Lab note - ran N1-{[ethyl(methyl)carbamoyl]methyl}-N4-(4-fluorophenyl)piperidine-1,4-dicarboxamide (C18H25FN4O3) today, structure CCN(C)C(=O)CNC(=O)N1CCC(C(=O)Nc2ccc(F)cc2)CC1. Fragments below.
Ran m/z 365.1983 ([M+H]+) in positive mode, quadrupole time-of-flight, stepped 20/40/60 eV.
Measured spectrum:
67.0546,4
84.0810,21
86.0601,3
94.0657,6
100.0761,3
110.0404,28
110.0603,7
112.0761,86
115.0509,8
138.0354,17
143.0820,35
206.0982,30
223.1247,32
249.1039,61
278.1310,19
306.1256,100
Collision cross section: 185.6
